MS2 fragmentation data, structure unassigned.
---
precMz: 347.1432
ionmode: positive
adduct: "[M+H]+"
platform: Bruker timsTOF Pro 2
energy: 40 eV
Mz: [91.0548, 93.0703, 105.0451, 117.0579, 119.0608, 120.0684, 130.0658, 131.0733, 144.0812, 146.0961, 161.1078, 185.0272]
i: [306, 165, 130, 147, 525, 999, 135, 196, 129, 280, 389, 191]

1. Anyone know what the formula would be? C18H22N2O3S
2. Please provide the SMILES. COc1ccc(C)cc1S(=O)(=O)N1CC(C)CC1c1cccnc1
3. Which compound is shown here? 3-[1-(2-methoxy-5-methylbenzenesulfonyl)-4-methylpyrrolidin-2-yl]pyridine
